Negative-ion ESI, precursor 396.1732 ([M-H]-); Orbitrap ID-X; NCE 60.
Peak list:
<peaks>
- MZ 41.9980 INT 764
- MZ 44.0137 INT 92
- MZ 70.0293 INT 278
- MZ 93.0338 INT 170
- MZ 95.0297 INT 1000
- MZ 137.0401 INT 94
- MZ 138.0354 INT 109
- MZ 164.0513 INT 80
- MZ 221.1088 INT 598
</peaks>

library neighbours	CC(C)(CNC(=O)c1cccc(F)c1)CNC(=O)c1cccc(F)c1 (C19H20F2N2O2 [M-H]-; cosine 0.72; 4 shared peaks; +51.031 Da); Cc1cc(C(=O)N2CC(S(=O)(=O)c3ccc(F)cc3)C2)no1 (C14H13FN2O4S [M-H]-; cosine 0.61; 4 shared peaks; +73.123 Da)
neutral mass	397.1802
candidate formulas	C22H24FN3O3 (+0.8 ppm), C15H30ClFN5O2P (-1.2 ppm), C21H29ClFNO3 (-3.8 ppm); 43 CHNOPSFCl formulas within 5 ppm
formula	C22H24FN3O3
precursor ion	C22H23FN3O3-
name	4-fluoro-N-[1-(2,3,4,5-tetrahydro-1,4-benzoxazepine-5-carbonyl)piperidin-4-yl]benzamide
smiles	O=C(NC1CCN(C(=O)C2NCCOc3ccccc32)CC1)c1ccc(F)cc1
